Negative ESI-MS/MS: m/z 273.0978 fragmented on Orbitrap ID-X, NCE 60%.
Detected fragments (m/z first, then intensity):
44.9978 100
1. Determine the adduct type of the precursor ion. [M+HCOO]-
2. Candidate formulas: C9H18F2O2S (+0.2 ppm), C11H16O5 (-0.8 ppm), C7H12F4N4 (-0.9 ppm), C6H17ClN4O3 (+3.0 ppm), C12H20S2 (-4.6 ppm)
3. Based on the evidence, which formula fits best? C11H16O5
4. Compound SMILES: CCCC(O)C(O)c1cc(OC)cc(=O)o1
5. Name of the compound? (1'S,2'R)-LL-P880gamma
